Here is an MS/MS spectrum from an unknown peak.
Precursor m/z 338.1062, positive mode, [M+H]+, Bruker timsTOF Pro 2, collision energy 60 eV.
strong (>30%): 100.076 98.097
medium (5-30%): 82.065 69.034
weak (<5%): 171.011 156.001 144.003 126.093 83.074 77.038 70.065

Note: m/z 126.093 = C7H12NO+. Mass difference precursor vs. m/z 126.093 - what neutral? C9H6ClFN2O. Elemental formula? C16H17ClFN3O2. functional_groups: lactam; benzene ring; aryl fluoride; aryl chloride. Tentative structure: CC(Cc1nc(-c2ccc(F)cc2Cl)no1)N1CCCCC1=O.
